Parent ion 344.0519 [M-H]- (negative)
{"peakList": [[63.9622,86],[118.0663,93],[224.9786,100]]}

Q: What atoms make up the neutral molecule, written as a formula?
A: C18H16ClNO2S
Q: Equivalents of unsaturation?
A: 11
Q: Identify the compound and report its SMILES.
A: CC(NS(=O)(=O)c1ccc(Cl)c2ccccc12)c1ccccc1
Q: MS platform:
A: Orbitrap ID-X
Q: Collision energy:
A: NCE 45%
